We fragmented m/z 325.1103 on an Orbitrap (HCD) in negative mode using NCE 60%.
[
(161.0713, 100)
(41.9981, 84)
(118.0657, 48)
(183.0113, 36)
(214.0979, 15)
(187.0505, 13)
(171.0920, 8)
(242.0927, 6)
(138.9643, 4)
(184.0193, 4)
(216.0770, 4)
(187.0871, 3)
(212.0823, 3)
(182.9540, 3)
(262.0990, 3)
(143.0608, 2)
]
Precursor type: [M-H]-
Possible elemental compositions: C13H20F2O7 (-0.4 ppm), C12H15F5N4O (+3.0 ppm), C14H24F2O2S2 (-3.1 ppm), C14H21F3O3S (+3.8 ppm), C14H16F2N4O3 (-4.5 ppm); 30 CHNOPSFCl formulas within 5 ppm
Elemental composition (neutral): C14H16F2N4O3
Which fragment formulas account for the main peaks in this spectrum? 161.0713 C9H9N2O-; 118.0657 C8H8N-; 41.9981 CNO-
What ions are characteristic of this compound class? 41.9981 = cyanate
Report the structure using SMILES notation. NC(CC(F)F)C(=O)Nc1ccc(C2CC(=O)NC(=O)N2)cc1
